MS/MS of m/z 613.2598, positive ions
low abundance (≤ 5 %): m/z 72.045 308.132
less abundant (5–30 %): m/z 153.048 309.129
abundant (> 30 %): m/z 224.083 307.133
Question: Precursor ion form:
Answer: [2M+H]+
Question: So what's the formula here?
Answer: C15H19ClN4O
Question: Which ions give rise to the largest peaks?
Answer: 307.133 C15H20ClN4O+; 224.083 C12H15ClNO+; 153.048 C9H10Cl+
Question: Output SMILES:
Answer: C(Cn1cnnc1C)NC(=O)C(C)(C)c1cccc(Cl)c1
Question: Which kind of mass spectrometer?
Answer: Bruker timsTOF Pro 2
Question: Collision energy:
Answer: 20/40/60 eV combined
Question: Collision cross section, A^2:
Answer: 240.2
